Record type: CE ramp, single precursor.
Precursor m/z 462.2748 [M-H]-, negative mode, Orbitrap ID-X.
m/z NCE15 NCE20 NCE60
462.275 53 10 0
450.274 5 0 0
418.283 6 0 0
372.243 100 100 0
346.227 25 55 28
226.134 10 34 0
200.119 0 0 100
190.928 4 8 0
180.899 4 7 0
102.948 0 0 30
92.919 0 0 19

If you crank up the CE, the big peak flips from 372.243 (C25H30N3-) to 200.119 (C12H14N3-).
MS2 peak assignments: 372.243 C25H30N3-, 226.134 C14H16N3-, 200.119 C12H14N3-. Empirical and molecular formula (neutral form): C28H37N3O3. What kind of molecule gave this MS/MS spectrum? Benzimidazoles. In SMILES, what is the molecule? c1cccc2nc(C3CCN(CCc4ccc(C(C)(C)C(=O)O)cc4)CC3)n(CCOCC)c12. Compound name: Bilastine.
